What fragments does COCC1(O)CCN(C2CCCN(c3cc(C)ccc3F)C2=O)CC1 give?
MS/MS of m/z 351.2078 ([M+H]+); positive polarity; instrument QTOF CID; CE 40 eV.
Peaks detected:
strong (>30%): 235.125 207.126 180.139 178.103
medium (5-30%): 301.171 198.149 176.088 82.066
